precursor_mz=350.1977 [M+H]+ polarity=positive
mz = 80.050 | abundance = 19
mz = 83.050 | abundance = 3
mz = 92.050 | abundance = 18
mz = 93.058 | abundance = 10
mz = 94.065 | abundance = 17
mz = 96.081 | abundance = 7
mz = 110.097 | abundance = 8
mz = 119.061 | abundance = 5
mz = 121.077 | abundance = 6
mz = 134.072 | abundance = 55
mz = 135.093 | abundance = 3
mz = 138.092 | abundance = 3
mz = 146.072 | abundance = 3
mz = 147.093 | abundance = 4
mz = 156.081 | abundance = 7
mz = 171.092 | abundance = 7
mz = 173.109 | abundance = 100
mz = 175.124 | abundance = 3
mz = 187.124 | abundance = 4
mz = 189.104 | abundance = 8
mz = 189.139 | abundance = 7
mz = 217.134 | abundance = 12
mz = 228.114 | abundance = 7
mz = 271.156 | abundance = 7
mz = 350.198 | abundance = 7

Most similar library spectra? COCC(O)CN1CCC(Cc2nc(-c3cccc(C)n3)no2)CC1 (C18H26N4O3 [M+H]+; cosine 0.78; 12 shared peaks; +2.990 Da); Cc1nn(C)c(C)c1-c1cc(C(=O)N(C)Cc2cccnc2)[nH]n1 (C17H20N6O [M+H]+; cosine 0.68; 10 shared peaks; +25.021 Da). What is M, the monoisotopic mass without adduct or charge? 349.1903. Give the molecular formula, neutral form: C20H23N5O. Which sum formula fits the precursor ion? C20H24N5O+. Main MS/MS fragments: 173.109 C11H13N2+; 134.072 C7H8N3+; 94.065 C6H8N+; 92.050 C6H6N+; 80.050 C5H6N+. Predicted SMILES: N1(Cc2ccccn2)CCC(Cc2nc(-c3cccc(C)n3)no2)CC1. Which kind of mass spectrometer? Bruker timsTOF Pro 2. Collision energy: 40 eV. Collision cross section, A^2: 179.1.
